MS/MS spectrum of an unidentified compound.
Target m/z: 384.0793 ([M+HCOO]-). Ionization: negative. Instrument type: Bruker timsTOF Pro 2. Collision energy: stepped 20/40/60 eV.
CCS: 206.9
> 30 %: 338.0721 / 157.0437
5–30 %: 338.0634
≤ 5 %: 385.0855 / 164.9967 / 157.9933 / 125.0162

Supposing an [M+HCOO]- ion, M works out to 384.0793 - 44.9982 = 339.0811 Da.
Taking C15H18ClN3O2S from the 91 candidates at 10 ppm (+0.8 ppm error, RDBE 8).
Assign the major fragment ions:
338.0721 C15H17ClN3O2S-, loss of formic acid from the adduct (CH2O2)
157.0437 C6H9N2OS-, loss of C10H10ClNO3
125.0162 C7H6Cl-, loss of C9H13N3O4S
The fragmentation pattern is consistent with COCc1nc(CNC(=O)NC(C)c2ccc(Cl)cc2)cs1, formula C15H18ClN3O2S.
